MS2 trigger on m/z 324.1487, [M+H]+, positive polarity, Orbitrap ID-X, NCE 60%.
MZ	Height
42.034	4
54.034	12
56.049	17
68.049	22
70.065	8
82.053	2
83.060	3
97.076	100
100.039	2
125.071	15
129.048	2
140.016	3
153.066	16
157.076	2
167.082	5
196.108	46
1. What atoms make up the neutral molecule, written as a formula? C14H21N5O2S
2. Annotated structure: CCN1C(=O)C2CN(Cc3nc(C(C)C)ns3)CCN2C1=O
